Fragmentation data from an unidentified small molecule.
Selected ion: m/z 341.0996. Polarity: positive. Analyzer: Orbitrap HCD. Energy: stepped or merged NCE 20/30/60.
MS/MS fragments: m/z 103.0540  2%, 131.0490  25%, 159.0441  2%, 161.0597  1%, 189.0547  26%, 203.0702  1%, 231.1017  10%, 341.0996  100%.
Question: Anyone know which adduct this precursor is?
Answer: [M+Na]+
Question: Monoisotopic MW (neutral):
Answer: 318.1103
Question: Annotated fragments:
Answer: 231.1017 C14H15O3+; 189.0547 C11H9O3+; 131.0490 C9H7O+
Question: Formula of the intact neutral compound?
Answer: C17H18O6
Question: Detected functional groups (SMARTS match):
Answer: ester; ketone; methoxy; benzene ring
Question: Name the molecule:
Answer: Hainanmurpanin
Question: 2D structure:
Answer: COc1ccc2ccc(=O)oc2c1C(OC(C)=O)C(=O)C(C)C
